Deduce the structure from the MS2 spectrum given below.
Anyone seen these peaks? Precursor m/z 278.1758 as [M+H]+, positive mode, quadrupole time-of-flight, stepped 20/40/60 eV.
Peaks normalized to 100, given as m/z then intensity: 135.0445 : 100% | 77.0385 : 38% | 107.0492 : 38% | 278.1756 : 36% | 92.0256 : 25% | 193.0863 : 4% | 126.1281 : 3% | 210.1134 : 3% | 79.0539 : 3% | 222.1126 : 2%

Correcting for [M+H]+, the parent compound comes out at 278.1758 - 1.0073 = 277.1685 Da.
Exam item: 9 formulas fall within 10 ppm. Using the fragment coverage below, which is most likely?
C9H23N7OS +0.2 ppm, 53%
C16H23NO3 +2.6 ppm, 100%
C11H24ClN5O +5.7 ppm, 64%
best_formula=C16H23NO3 ppm_error=+2.6 rdbe=6
Fragments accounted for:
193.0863 C11H13O3+, loss of C5H11N
135.0445 C8H7O2+, loss of C8H17NO; methylenedioxybenzyl or methoxybenzoyl
107.0492 C7H7O+, loss of C9H17NO2
92.0256 C6H4O+, loss of C10H20NO2
77.0385 C6H5+, loss of C10H19NO3; phenyl
Fragmentation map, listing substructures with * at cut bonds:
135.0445 *C(=O)c1cccc(OC)c1
107.0492 *c1cccc(OC)c1
92.0256 *Oc1cccc(*)c1
77.0385 *c1cccc(*)c1
What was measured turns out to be C1(C(C)C)CN(C(=O)c2cccc(OC)c2)CCCO1, i.e. C16H23NO3.
